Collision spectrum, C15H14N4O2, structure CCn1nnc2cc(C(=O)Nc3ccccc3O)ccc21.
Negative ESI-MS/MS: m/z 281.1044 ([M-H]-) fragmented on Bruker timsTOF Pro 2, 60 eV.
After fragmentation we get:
89.0270 17 C6H3N-
90.0349 17 C6H4N-
91.0186 4 C6H3O-
107.0381 64
115.0287 3 C7H3N2-
116.0486 2
118.0307 30 C7H4NO-
134.0249 100 C7H4NO2-
141.0444 3
Ion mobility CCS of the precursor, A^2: 168.7
